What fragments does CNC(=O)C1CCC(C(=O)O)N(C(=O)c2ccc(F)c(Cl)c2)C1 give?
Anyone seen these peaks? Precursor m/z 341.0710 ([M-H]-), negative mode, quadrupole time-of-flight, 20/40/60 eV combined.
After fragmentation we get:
mz | Abundance [%] | Ion
341.0706 | 100 | C15H15ClFN2O4-
297.0811 | 69 | C14H15ClFN2O2-
295.0655 | 6 | C14H13ClFN2O2-
261.1038 | 7 | C14H14FN2O2-
240.0593 | 5 | C12H12ClFNO-
222.0493 | 4 | C12H10ClFN-
218.0378 | 3 | C12H9ClNO-
204.0820 | 3 | 
202.0675 | 4 | C12H9FNO-
171.9971 | 10 | C7H4ClFNO-
167.0830 | 3 | C8H11N2O2-
128.9912 | 13 | C6H3ClF-
112.0766 | 12 | C6H10NO-
110.0613 | 3 | C6H8NO-
Collision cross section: 176.4
